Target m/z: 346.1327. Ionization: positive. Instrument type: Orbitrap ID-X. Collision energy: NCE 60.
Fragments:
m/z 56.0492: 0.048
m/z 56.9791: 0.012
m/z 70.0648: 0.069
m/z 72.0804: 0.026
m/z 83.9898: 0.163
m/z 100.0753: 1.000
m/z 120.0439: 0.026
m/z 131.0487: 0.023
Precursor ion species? [M+H]+
Which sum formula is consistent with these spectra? C16H19N5O2S
Structural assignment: N1(Cc2nnc3sc(-c4ccccc4OCC)nn23)CCOCC1
